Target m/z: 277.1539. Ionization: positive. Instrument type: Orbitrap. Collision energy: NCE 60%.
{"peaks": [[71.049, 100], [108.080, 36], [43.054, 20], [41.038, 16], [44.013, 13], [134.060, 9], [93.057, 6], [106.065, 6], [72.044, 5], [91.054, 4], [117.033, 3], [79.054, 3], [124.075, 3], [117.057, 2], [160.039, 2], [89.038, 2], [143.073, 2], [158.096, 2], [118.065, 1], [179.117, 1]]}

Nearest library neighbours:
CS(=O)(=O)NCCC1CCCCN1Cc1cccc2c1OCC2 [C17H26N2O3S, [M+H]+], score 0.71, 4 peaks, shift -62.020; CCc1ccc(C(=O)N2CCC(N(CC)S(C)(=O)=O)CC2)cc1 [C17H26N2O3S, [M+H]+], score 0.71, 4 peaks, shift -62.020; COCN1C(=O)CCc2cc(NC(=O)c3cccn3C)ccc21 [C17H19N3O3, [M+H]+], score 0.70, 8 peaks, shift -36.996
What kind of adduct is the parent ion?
[M+H]+
What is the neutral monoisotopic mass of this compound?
276.1474
Which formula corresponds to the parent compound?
C15H20N2O3
Can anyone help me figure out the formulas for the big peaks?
108.080 C7H10N+, 71.049 C4H7O+, 44.013 CH2NO+, 43.054 C3H7+, 41.038 C3H5+
Functional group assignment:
amide, benzene ring
Translate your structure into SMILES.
CCNC(=O)c1ccc(C)c(NC(=O)C2CCCO2)c1
Which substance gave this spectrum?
(2R)-N-[5-(ethylcarbamoyl)-2-methylphenyl]oxolane-2-carboxamide
